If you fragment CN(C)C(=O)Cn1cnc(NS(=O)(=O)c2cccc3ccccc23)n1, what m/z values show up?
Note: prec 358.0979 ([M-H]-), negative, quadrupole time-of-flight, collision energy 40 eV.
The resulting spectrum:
mz|rel. int.|label
127.0553|100.0|C10H7-
207.0678|97.2|
208.0756|89.3|
191.0172|42.5|C10H7O2S-
271.0294|20.9|C12H7N4O2S-
231.0240|11.2|
143.0504|9.6|
358.0980|5.0|C16H16N5O3S-
142.0667|3.0|
221.0828|2.8|
